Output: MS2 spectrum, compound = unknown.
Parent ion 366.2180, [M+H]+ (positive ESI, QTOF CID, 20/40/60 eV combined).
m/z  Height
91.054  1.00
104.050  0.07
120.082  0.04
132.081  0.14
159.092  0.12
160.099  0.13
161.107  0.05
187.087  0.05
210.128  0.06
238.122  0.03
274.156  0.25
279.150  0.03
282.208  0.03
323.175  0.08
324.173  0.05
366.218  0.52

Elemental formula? C22H27N3O2. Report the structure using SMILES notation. CC(C)N(Cc1ccccc1)C(=O)C(=O)N1CCN(c2ccccc2)CC1.
